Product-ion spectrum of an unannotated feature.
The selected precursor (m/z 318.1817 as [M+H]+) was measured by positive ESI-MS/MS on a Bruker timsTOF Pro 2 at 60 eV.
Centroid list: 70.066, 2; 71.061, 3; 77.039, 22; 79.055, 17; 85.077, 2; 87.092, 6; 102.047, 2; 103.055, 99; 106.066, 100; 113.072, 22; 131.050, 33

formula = C17H23N3O3
smiles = CC(=O)NC(CC(=O)N1CCN(C(C)=O)CC1)c1ccccc1
